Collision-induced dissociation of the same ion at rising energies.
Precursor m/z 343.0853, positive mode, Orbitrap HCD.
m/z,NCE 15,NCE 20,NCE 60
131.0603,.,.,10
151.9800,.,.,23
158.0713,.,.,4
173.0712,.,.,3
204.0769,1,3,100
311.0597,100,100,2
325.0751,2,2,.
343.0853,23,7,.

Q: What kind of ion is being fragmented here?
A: [M+H]+
Q: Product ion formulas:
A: 311.0597 C15H11N4O2S+; 151.9800 C6H2NO2S+
Q: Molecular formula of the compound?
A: C16H14N4O3S
Q: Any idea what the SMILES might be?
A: O=C(Nc1ccsc1C(=O)OC)c1ncn(-c2ccc(C)cc2)n1
